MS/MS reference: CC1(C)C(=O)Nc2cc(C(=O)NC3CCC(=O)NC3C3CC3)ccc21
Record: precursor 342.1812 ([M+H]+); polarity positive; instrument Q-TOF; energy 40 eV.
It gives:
93.070 3 C7H9+
117.057 3 C8H7N+
132.081 5 C9H10N+
137.108 6 C8H13N2+
138.092 2 C8H12NO+
145.053 3 C9H7NO+
160.076 35 C10H10NO+
173.048 5 C10H7NO2+
188.071 100 C11H10NO2+
Ion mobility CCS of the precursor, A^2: 195.2
